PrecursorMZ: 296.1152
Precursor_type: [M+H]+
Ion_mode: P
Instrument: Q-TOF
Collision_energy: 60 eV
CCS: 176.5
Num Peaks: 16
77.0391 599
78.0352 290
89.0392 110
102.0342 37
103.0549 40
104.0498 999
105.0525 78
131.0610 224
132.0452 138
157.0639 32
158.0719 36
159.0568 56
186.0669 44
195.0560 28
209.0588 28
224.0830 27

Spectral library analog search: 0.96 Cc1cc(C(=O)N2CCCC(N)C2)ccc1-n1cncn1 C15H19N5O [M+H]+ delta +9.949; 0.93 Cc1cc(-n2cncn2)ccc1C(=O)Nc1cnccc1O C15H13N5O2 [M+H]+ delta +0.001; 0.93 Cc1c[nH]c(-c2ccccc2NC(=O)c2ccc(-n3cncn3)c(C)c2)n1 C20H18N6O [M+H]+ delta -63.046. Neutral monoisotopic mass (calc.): 295.1069. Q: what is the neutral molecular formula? C15H13N5O2. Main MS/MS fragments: 186.0669 C10H8N3O+; 132.0452 C8H6NO+; 104.0498 C7H6N+; 103.0549 C8H7+; 102.0342 C7H4N+; 89.0392 C7H5+; 78.0352 C5H4N+; 77.0391 C6H5+. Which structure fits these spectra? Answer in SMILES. Cc1cc(C(=O)Nc2cnccc2O)ccc1-n1cncn1.
